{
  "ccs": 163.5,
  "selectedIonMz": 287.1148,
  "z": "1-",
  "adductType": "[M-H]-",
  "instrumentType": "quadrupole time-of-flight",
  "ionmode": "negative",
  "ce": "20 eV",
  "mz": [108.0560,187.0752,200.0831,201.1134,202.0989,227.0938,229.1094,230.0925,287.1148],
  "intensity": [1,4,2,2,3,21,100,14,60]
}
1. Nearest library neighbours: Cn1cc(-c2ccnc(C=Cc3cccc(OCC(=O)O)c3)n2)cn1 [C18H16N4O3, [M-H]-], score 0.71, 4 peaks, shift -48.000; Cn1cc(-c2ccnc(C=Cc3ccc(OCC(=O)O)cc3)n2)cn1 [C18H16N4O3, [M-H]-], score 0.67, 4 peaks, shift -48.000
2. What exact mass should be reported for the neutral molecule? 288.1222
3. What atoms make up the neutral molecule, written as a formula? C14H16N4O3
4. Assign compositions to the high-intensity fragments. 230.0925 C12H12N3O2-; 229.1094 C12H13N4O-; 227.0938 C12H11N4O-
5. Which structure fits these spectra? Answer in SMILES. CN(C(=O)c1cccc(OCC(N)=O)c1)c1cnn(C)c1
